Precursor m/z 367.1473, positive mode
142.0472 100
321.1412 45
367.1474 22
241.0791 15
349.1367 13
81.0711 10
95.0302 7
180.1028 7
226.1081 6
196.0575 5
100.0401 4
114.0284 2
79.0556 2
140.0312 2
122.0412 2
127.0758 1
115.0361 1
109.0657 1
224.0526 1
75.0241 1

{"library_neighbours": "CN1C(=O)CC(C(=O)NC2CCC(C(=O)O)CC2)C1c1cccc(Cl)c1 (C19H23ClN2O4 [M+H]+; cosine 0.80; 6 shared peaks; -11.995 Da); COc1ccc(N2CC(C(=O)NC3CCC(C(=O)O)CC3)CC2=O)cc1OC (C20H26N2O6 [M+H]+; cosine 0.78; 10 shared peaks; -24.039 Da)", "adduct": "[M+H]+", "formula": "C18H20F2N2O4", "fragments": "321.1412 C17H19F2N2O2+, 241.0791 C11H11F2N2O2+, 142.0472 C7H6F2N+", "groups": "carboxylic acid, amide, lactam, benzene ring, aryl fluoride", "smiles": "O=C(O)C1CCC(NC(=O)C2CC(=O)N(c3ccc(F)cc3F)C2)CC1", "instrument": "Bruker timsTOF Pro 2", "collision_energy": "stepped 20/40/60 eV", "ccs": "193.1"}
